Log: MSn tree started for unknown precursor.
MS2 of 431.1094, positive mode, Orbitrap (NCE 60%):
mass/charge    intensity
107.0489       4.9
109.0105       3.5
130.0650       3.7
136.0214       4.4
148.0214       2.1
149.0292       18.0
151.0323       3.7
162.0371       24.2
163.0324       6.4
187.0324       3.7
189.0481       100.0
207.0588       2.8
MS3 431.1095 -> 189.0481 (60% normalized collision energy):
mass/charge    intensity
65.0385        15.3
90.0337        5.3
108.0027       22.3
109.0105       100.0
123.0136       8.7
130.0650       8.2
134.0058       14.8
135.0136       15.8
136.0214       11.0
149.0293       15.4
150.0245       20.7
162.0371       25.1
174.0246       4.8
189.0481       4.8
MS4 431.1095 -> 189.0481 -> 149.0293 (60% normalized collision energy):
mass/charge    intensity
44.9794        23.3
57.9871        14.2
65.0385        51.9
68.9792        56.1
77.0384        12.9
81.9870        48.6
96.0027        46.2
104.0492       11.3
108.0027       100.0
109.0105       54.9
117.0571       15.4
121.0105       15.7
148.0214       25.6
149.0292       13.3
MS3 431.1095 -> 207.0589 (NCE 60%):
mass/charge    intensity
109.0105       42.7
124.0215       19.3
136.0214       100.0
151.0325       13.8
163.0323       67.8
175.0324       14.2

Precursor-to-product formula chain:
C21H23N2O4S2+ -(C11H14O4S)-> C10H9N2S+ -(C2H2N)-> C8H7NS+
C21H23N2O4S2+ -(C11H12O3S)-> C10H11N2OS+
ADDUCT	[M+H]+
FORMULA	C21H22N2O4S2
SMILES	CC(C)S(=O)(=O)c1ccc(CC(=O)OC2CN(c3nc4ccccc4s3)C2)cc1
